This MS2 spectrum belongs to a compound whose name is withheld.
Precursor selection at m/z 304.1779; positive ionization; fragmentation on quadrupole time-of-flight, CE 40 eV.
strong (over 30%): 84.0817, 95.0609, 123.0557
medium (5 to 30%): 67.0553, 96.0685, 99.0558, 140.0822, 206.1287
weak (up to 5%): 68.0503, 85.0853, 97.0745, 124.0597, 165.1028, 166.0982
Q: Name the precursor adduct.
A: [M+H]+
Q: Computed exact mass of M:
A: 303.1695
Q: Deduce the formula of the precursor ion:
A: C15H22N5O2+
Q: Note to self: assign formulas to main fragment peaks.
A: 123.0557 C6H7N2O+; 95.0609 C5H7N2+; 84.0817 C5H10N+
Q: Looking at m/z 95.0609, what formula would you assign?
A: C5H7N2+
Q: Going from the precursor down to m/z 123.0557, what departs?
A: C9H15N3O
Q: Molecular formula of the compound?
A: C15H21N5O2
Q: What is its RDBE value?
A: 8
Q: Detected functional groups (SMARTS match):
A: amide; pyrazole
Q: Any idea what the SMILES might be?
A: Cn1cc(OC2CCCC2NC(=O)Cc2ccnn2C)cn1
